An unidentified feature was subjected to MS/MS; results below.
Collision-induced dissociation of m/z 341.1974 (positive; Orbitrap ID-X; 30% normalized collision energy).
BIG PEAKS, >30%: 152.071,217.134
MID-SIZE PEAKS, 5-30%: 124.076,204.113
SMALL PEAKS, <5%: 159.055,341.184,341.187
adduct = [M+H]+
fragments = 217.134 C13H17N2O+, 204.113 C11H14N3O+
formula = C19H24N4O2
smiles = Cc1cnc(C(=O)N2CCCCC2c2nnc(C3CCC3)o2)c(C)c1
